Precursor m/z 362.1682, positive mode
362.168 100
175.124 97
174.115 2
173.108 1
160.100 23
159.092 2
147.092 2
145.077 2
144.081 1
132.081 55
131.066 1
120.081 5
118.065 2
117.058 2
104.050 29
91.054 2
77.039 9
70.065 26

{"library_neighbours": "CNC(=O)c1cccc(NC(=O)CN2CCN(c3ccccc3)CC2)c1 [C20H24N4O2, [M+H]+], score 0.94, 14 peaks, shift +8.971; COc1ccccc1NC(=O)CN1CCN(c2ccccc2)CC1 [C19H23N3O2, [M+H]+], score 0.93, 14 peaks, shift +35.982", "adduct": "[M+H]+", "formula": "C19H21F2N3O2", "precursor_ion": "C19H22F2N3O2+", "fragments": "132.081 C9H10N+, 120.081 C8H10N+, 104.050 C7H6N+, 77.039 C6H5+, 70.065 C4H8N+", "diagnostic_ions": "77.039 = phenyl", "groups": "amide; tertiary amine; aniline nitrogen; benzene ring; piperazine", "smiles": "O=C(CN1CCN(c2ccccc2)CC1)Nc1ccccc1OC(F)F", "instrument": "Bruker timsTOF Pro 2", "collision_energy": "stepped 20/40/60 eV", "ccs": "185.6"}
